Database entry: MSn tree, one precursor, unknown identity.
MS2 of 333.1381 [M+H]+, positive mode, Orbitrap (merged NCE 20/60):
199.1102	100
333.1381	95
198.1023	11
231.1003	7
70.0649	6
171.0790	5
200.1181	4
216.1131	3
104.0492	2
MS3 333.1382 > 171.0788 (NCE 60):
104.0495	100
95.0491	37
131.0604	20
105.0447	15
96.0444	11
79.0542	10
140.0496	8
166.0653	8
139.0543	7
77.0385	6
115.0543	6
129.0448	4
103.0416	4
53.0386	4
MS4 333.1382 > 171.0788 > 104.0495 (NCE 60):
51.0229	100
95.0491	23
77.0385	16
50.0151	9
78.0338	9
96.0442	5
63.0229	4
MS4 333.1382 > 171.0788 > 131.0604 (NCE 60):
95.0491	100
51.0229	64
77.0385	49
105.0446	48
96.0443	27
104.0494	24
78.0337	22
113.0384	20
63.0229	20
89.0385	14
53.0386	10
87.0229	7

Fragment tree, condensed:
C16H21N4O2S+ -(C6H12NO2S)-> C10H9N3+ -(C2H2N)-> C8H7N2+
Formula: C16H20N4O2S
Smiles: O=S(=O)(c1cccc(-c2nnc3n2CCCC3)c1)N1CCCC1
